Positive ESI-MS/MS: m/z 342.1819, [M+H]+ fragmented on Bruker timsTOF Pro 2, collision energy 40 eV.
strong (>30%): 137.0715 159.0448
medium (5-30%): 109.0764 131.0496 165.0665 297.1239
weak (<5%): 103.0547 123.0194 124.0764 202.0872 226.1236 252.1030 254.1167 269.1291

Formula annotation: C19H23N3O3
Structure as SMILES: CN(C)Cc1c(C(=O)N2CCCC3C(=O)NCC32)oc2ccccc12
